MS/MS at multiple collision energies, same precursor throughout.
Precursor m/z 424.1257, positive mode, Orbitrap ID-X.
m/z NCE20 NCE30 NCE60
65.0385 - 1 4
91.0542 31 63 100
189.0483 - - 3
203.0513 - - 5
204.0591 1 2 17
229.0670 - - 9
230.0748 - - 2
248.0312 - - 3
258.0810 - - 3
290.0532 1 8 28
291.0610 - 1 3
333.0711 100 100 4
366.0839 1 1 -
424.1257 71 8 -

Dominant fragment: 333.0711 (C14H15N5OS2+) at low energy, 91.0542 (C7H7+) at high energy.
Question: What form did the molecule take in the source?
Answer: [M+H]+
Question: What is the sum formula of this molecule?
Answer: C21H21N5OS2
Question: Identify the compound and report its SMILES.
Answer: CC(=O)CSc1nnc(-c2sc3nc(C)cc(C)c3c2N)n1Cc1ccccc1
